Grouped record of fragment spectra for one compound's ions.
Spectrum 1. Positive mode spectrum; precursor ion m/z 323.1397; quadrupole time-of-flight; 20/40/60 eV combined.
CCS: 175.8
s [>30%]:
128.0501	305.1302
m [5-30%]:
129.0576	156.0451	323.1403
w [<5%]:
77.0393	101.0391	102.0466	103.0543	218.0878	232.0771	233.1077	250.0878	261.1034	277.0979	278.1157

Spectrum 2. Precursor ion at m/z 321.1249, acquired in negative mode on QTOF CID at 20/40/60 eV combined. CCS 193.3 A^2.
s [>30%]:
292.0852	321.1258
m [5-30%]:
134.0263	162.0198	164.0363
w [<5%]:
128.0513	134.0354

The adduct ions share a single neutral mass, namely 322.1324 from 323.1397 as [M+H]+, 322.1322 from 321.1249 as [M-H]-.
Q: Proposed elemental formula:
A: C19H18N2O3
Q: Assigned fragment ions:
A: from the [M-H]- precursor, 292.0852 C17H12N2O3-, 164.0363 C8H6NO3-, 162.0198 C8H4NO3-, 134.0263 C7H4NO2-
Q: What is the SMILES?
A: CCOc1ccc(NC(=O)c2cncc3ccccc23)cc1CO
